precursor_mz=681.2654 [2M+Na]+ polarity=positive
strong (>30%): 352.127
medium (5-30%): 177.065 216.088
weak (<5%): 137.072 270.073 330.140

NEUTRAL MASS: 329.1376
FORMULA: C17H19N3O4
FRAGMENTS: 352.127 C17H19N3NaO4+; 177.065 C9H9N2O2+; 137.072 C7H9N2O+
RDBE: 10
SMILES: Cc1cnn(CCC(=O)N2CCOc3ccccc3C2C(=O)O)c1
INSTRUMENT: Bruker timsTOF Pro 2
COLLISION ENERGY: 40 eV
CCS: 252.2
